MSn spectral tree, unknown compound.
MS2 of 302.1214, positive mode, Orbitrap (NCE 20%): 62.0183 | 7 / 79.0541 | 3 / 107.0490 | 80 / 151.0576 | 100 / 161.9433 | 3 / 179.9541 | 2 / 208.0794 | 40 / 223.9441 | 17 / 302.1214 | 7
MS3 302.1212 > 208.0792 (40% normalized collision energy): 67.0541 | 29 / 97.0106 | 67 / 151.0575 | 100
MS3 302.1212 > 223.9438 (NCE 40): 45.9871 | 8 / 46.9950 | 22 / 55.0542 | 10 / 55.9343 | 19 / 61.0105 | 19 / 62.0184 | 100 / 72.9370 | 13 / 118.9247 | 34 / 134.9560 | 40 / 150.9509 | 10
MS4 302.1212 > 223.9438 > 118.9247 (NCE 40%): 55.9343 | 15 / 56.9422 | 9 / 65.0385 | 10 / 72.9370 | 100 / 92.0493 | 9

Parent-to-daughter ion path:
C17H20NO2S+ -(C6H6O)-> C11H14NOS+
{"adduct": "[M+H-H2O]+", "formula": "C17H21NO3S", "smiles": "O=C(NCCC(O)c1ccco1)C1(c2cccs2)CCCC1"}
